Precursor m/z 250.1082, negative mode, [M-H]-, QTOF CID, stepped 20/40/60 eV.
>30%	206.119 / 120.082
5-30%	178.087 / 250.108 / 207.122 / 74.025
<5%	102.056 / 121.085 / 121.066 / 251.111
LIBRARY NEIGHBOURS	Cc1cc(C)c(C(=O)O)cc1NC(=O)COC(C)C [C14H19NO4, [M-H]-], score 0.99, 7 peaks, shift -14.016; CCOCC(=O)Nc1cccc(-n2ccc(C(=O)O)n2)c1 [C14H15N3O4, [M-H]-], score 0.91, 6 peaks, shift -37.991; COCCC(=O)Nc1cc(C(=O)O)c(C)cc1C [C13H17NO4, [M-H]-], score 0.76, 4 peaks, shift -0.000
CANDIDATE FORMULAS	C13H17NO4 (-1.1 ppm), C11H16F3NO2 (+8.6 ppm), C11H22FNS2 (-9.1 ppm); 10 CHNOPSFCl formulas within 10 ppm
FORMULA	C13H17NO4
PRECURSOR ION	C13H16NO4-
FRAGMENTS	206.119 C12H16NO2-; 178.087 C10H12NO2-; 120.082 C8H10N-; 102.056 C4H8NO2-; 74.025 C2H4NO2-
NEUTRAL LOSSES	CO2 (carbon dioxide) to 206.119
GROUPS	carboxylic acid, amide, benzene ring
SMILES	CCOCC(=O)Nc1cc(C(=O)O)c(C)cc1C
